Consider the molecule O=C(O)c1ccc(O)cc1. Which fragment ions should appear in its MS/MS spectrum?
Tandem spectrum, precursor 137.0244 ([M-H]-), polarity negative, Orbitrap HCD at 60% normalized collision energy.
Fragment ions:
41.003  2
65.039  19 C5H5-
75.024  3 C6H3-
93.034  100 C6H5O-
